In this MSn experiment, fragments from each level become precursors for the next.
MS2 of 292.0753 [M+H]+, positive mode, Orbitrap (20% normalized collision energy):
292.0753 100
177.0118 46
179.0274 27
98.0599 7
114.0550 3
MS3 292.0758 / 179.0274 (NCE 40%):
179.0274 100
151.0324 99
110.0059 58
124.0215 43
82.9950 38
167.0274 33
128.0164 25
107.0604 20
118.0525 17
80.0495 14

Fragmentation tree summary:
C13H14N3O3S+, minus C5H7NO2 gives C8H7N2OS+
Question: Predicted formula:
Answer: C13H13N3O3S
Question: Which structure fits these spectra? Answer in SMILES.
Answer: Cc1nsc2ncc(C(=O)N3CCC(C(=O)O)C3)cc12
